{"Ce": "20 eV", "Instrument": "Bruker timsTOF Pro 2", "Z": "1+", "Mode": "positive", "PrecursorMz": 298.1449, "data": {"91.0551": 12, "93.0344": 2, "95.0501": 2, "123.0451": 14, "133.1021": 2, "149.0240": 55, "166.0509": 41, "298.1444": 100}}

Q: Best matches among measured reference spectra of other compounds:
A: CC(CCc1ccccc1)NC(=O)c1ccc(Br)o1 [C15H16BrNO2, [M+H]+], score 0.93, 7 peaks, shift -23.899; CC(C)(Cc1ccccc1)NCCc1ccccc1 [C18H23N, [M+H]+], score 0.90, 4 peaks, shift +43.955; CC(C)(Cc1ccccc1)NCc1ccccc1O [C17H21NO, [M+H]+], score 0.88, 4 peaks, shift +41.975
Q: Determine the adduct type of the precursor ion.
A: [M+H]+
Q: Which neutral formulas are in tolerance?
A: C18H19NO3 (+3.8 ppm), C10H23N3O5S (+6.0 ppm), C13H19F4NO2 (+8.2 ppm), C13H28ClNS2 (+8.3 ppm); 25 CHNOPSFCl formulas within 10 ppm
Q: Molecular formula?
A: C18H19NO3
Q: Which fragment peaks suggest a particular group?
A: 91.0551 = benzyl/tropylium
Q: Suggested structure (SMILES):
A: c1ccccc1CCC(C)NC(=O)c1ccc2c(c1)OCO2
